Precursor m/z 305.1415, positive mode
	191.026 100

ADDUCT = [M+H]+
CANDIDATE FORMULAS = C17H21ClN2O (-0.1 ppm), C14H24O5S (-0.7 ppm), C9H23Cl2FN6 (-1.0 ppm), C7H19ClF2N8O (+1.3 ppm); 14 CHNOPSFCl formulas within 5 ppm
FORMULA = C17H21ClN2O
SMILES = Clc1cccc(-c2ccc(CNCC3CCNCC3)o2)c1
INSTRUMENT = Orbitrap ID-X
COLLISION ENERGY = NCE 20
